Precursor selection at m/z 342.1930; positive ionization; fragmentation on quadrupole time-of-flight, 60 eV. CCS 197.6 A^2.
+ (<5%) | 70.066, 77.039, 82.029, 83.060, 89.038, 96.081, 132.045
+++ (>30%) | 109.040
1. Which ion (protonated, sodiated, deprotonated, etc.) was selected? [M+H]+
2. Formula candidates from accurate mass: C10H25ClFN9O (+0.8 ppm), C18H23N5O2 (+1.6 ppm), C18H31NOS2 (+3.0 ppm); 32 CHNOPSFCl formulas within 10 ppm
3. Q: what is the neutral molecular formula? C18H23N5O2
4. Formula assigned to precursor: C18H24N5O2+
5. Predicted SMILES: C(=O)(c1ccc(CNC(=O)c2cnn(C)c2)cc1)N1CCN(C)CC1
